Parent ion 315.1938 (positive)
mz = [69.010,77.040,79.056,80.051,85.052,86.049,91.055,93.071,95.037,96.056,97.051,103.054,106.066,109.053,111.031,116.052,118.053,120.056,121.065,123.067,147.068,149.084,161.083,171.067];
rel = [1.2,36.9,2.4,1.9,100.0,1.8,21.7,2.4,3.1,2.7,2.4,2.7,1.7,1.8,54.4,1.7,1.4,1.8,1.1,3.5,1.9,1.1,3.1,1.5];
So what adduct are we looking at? [M+H]+
Possible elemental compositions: C14H27N4O2P (-2.0 ppm), C16H22N6O (+3.2 ppm), C20H26O3 (-5.3 ppm); 22 CHNOPSFCl formulas within 10 ppm
Formula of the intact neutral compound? C16H22N6O
Which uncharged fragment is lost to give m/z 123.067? C11H16N2O
Identify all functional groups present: amide, alkyne
Which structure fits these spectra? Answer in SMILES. C#CCCC1(CCC(=O)Nc2ncn(C3CCCCC3)n2)N=N1
Proper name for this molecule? 3-[3-(but-3-yn-1-yl)-3H-diazirin-3-yl]-N-(1-cyclohexyl-1H-1,2,4-triazol-3-yl)propanamide
Instrument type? Bruker timsTOF Pro 2
Which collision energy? 60 eV
CCS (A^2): 179.2
